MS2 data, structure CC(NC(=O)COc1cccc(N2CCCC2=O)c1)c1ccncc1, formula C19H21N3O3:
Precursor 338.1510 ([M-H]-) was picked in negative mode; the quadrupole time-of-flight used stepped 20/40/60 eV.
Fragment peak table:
108.0452	2	C6H6NO-
132.0459	2	C8H6NO-
134.0607	2	C8H8NO-
148.0766	3	C9H10NO-
158.0612	3	C10H8NO-
176.0718	100	C10H10NO2-
201.1032	7	C12H13N2O-
216.0665	3	C12H10NO3-
280.1455	34	C17H18N3O-
338.1516	23	C19H20N3O3-
